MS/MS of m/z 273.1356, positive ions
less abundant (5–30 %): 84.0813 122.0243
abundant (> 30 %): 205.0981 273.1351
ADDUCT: [M+H]+
FORMULA: C14H16N4O2
FRAGMENTS: 205.0981 C11H13N2O2+, 122.0243 C6H4NO2+, 84.0813 C5H10N+
RDBE: 9
SMILES: N1(C(=O)c2ccc(O)nc2)CCCC(n2ccnc2)C1
NAME: 5-[3-(1H-imidazol-1-yl)piperidine-1-carbonyl]pyridin-2-ol
INSTRUMENT: Bruker timsTOF Pro 2
COLLISION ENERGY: 20 eV
